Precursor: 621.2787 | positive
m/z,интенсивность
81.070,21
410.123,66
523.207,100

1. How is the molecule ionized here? [M+H]+
2. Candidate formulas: C21H45ClN8O9S (-0.7 ppm), C25H45ClF4N6OS2 (-1.1 ppm), C33H35F3N6O3 (-1.4 ppm), C30H44N4O6S2 (+1.9 ppm), C19H44N10O9S2 (-3.2 ppm); 313 CHNOPSFCl formulas within 5 ppm
3. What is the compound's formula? C33H35F3N6O3
4. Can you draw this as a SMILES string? CC(C)CCNC(=O)c1ccc2c(c1)nc(Nc1n[nH]c3ccc(-c4ccccc4OC(F)(F)F)cc13)n2C1CCC(O)CC1
5. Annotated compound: IRAK inhibitor 4
6. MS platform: Orbitrap ID-X
7. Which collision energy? NCE 45
